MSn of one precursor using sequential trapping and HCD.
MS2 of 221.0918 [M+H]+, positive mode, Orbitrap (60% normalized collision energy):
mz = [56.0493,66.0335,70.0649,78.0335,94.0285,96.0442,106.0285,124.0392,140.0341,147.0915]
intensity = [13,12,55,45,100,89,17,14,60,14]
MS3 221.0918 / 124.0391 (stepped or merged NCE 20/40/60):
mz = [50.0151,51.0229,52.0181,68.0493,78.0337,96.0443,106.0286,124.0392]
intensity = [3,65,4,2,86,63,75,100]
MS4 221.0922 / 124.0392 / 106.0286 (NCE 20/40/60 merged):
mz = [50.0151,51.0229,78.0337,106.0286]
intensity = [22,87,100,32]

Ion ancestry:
C11H13N2O3+, minus C5H7NO gives C6H6NO2+, minus H2O gives C6H4NO+
State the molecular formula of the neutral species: C11H12N2O3
Structure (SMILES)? O=C(O)c1cccc(C(=O)N2CCCC2)n1
